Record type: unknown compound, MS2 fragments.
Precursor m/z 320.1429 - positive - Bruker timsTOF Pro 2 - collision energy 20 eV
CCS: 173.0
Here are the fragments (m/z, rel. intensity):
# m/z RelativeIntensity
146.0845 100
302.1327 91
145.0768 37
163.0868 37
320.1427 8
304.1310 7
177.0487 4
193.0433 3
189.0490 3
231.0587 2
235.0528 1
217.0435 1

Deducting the [M+H]+ adduct from the precursor gives 320.1429 - 1.0073 = 319.1356 Da.
10 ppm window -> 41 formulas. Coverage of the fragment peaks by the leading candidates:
C16H21N3O2S +0.6 ppm, 98%
C11H16F3N7O -3.8 ppm, 93%
C13H19F2N3O4 +4.0 ppm, 85%
C9H18FN9OS +5.4 ppm, 98%
C16H18FN3O3 +7.5 ppm, 94%
Tied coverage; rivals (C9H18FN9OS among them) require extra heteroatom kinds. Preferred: C16H21N3O2S, +0.6 ppm, RDBE 8.
Annotated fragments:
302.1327 C16H20N3OS+, loss of water (H2O)
193.0433 C9H9N2OS+, loss of C7H13NO
177.0487 C9H9N2S+, loss of C7H13NO2
146.0845 C9H10N2+, loss of C7H12NO2S
145.0768 C9H9N2+, loss of C7H13NO2S
The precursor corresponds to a C16H21N3O2S species with structure CCN(C(=O)CS(=O)Cc1cn2c(C)cccc2n1)C1CC1.
Isomers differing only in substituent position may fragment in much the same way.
